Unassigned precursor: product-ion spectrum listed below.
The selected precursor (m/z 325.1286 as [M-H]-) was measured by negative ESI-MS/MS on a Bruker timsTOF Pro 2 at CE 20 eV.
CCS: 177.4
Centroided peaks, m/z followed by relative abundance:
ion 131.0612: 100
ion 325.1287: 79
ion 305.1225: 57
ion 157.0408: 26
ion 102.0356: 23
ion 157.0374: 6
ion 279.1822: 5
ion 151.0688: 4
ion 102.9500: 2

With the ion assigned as [M-H]-, the free molecule has mass 325.1286 + 1.0073 = 326.1359.
Only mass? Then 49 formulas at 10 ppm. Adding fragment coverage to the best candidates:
C15H17F3N4O +1.3 ppm, 94%
C10H15FN10O2 -1.4 ppm, 97%
C15H20F2N4S -5.5 ppm, 85%
C8H14F4N10 +6.0 ppm, 94%
Candidates C15H17F3N4O and C10H15FN10O2 explain the spectrum equally; C15H17F3N4O is correct (+1.3 ppm, RDBE 8).
Interpretation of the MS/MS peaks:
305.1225 C15H15F2N4O-, loss of hydrogen fluoride (FH)
157.0408 C9H5N2O-, loss of C6H11F3N2
131.0612 C8H7N2-, loss of C7H9F3N2O
The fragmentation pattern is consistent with N#Cc1cccc(CNC(=O)NC2CCN(CC(F)(F)F)C2)c1, formula C15H17F3N4O.
